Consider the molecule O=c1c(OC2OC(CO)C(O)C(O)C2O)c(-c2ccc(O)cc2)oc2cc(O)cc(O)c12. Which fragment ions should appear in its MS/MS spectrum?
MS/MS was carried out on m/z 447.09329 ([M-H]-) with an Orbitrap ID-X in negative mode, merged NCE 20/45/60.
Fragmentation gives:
strong [above 30% of base peak]: 107.01396 / 151.00373 / 257.04465 / 284.03126 / 285.03897 / 447.09027
medium [5-30%]: 63.02395 / 83.01385
